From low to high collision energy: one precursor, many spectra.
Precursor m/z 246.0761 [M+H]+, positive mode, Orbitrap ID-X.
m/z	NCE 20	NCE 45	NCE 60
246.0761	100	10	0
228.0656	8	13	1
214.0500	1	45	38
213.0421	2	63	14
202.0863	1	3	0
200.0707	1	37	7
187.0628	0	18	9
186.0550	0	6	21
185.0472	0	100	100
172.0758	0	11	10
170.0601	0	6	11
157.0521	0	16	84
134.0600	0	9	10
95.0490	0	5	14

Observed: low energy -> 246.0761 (C13H12NO4+) base peak; high energy -> 185.0472 (C11H7NO2+) base peak.
What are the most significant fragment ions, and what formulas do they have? 228.0656 C13H10NO3+; 214.0500 C12H8NO3+; 213.0421 C12H7NO3+; 200.0707 C12H10NO2+; 187.0628 C11H9NO2+; 186.0550 C11H8NO2+; 185.0472 C11H7NO2+; 172.0758 C11H10NO+
Formula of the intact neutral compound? C13H11NO4
Assigned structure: O=c1ccc(C(=O)O)cn1-c1ccccc1OC
